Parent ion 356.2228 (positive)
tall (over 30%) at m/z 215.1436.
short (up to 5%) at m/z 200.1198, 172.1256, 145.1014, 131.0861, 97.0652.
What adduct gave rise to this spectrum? [M+H-NH3]+. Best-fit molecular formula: C22H32N2O3. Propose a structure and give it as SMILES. CC1(C)CCC(C)(C)c2cc(C(=O)NCC3(C(N)=O)CCOCC3)ccc21. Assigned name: 4-{[(5,5,8,8-tetramethyl-5,6,7,8-tetrahydronaphthalen-2-yl)formamido]methyl}oxane-4-carboxamide. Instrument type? Bruker timsTOF Pro 2. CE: 40 eV. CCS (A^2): 195.0.
